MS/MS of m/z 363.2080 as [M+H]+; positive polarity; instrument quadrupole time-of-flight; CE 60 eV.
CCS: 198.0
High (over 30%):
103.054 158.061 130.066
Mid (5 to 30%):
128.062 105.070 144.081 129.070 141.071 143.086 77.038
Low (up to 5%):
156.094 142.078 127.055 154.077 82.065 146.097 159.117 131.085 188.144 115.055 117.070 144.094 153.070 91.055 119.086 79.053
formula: C23H26N2O2
smiles: Cc1cccc(CC2(O)CCN(C(=O)c3cc4ccc(C)cc4[nH]3)CC2)c1
